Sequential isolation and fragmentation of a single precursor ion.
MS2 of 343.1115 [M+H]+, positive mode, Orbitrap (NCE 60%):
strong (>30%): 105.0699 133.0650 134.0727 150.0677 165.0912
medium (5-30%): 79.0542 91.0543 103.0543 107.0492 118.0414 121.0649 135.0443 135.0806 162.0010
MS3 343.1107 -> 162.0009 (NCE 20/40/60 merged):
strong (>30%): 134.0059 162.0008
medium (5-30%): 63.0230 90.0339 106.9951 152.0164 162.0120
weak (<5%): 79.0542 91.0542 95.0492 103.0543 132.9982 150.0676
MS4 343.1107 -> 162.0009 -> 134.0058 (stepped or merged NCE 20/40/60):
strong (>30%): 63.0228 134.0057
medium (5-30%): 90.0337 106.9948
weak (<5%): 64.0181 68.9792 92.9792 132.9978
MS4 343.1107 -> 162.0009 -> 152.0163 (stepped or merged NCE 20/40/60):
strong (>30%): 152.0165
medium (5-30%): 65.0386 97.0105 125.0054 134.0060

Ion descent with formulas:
C18H19N2O3S+ -(C10H15NO2)-> C8H4NOS+ -(CO)-> C7H4NS+
{"formula": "C18H18N2O3S", "smiles": "COc1ccc(C(C)NC(=O)c2ccc3ncsc3c2)cc1OC", "name": "N-[1-(3,4-dimethoxyphenyl)ethyl]-1,3-benzothiazole-6-carboxamide"}
